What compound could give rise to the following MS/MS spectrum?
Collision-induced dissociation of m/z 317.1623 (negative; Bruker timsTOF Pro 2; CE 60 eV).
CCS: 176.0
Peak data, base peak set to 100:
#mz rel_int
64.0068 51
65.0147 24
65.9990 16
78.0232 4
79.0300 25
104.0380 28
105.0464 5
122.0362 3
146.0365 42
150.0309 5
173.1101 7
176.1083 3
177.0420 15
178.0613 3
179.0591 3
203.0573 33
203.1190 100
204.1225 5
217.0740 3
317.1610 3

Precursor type [M-H]-; M(neutral) = 317.1623 + 1.0073 = 318.1696 Da.
Formula: C16H22N4O3, +1.2 ppm, RDBE 8 (one of 24 candidates at 10 ppm).
MS2 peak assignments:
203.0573 C9H7N4O2-, loss of C7H14O
177.0420 C7H5N4O2-, loss of C9H16O
146.0365 C7H4N3O-, loss of C9H17NO2
105.0464 C6H5N2-, loss of C10H16N2O3
104.0380 C6H4N2-, loss of C10H17N2O3
What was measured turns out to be Cn1c(NC2CCCC23CCOCC3)c(C#N)c(=O)n(C)c1=O, i.e. C16H22N4O3.
